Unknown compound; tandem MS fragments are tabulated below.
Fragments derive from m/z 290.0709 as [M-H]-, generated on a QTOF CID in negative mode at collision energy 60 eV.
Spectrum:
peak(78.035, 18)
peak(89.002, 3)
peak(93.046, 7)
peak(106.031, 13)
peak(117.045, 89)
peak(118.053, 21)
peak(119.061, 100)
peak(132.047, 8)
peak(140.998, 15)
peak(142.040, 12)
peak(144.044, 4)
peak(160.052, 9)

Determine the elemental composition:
C14H14ClN3O2
Elucidated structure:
O=C(Nc1ccc(O)c(Cl)c1)C1CCc2cn[nH]c2C1
